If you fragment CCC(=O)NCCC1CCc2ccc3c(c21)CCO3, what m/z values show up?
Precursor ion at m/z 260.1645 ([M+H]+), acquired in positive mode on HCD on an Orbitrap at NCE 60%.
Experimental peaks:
strong (>30%): 159.0804 [C11H11O+] 187.1118 [C13H15O+]
medium (5-30%): 57.0334 [C3H5O+] 91.0541 [C7H7+] 131.0854 [C10H11+] 133.0647 [C9H9O+] 144.0569 [C10H8O+] 145.0646 [C10H9O+] 158.0725 [C11H10O+] 172.0883 [C12H12O+]
weak (<5%): 105.0697 [C8H9+] 129.0699 [C10H9+] 131.0490 [C9H7O+] 141.0698 [C11H9+] 161.0961 [C11H13O+]
